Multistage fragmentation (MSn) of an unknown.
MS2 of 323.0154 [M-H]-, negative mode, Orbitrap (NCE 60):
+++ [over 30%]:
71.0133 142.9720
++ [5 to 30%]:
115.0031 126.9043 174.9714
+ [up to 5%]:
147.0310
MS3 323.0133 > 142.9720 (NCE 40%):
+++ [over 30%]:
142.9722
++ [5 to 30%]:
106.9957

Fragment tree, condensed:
C15H12ClO4S- -(C9H8O4)-> C6H4ClS-
1. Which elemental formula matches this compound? C15H13ClO4S
2. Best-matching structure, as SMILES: O=C1OC2C3CC(C2Sc2ccc(Cl)cc2)C(C(=O)O)C13
